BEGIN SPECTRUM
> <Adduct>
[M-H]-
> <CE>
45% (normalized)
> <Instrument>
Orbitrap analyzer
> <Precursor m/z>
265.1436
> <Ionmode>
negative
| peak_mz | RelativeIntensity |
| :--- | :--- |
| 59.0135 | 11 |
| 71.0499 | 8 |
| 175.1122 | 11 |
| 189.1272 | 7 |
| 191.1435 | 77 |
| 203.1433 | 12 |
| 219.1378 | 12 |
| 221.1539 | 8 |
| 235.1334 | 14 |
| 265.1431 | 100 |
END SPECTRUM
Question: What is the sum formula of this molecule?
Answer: C15H22O4
Question: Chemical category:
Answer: Prenol lipids / Diterpenoids
Question: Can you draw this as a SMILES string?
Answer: CC1C(=O)CC2C3CCC(C(=O)O)C12CC3(C)CO
